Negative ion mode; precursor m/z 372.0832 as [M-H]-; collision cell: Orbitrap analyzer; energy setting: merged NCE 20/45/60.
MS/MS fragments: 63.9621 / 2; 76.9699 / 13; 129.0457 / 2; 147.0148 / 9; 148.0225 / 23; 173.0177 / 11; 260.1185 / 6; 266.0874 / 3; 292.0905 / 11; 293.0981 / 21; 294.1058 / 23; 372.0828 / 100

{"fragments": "294.1058 C17H16N3S-; 293.0981 C17H15N3S-; 292.0905 C17H14N3S-; 173.0177 C9H5N2S-; 76.9699 CHO2S-", "formula": "C18H19N3O2S2", "groups": "aniline nitrogen, sulfonamide, benzene ring, pyridine, thiazole", "smiles": "CCCc1cc(-c2nc(-c3ccc(NS(C)(=O)=O)cc3)cs2)ccn1"}
